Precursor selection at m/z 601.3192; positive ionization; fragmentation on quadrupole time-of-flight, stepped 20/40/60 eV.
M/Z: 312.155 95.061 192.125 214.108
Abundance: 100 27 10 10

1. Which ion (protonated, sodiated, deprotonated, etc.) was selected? [2M+Na]+
2. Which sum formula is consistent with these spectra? C13H19N7O
3. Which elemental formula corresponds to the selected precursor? C26H38N14NaO2+
4. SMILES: CCc1nc(C2CCCN2Cc2nnnn2C2CC2)no1
